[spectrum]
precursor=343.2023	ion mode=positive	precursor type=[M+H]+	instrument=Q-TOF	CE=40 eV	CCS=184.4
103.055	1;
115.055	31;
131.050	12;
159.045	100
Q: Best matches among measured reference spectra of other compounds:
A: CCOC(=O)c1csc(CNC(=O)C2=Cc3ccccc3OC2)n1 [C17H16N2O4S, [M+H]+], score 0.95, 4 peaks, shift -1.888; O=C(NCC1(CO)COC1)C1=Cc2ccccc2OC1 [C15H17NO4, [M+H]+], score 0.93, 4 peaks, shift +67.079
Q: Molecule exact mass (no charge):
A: 342.1943
Q: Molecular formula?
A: C20H26N2O3
Q: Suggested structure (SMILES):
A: CCC1CN(C(=O)C2=Cc3ccccc3OC2)CC1N1CCOCC1
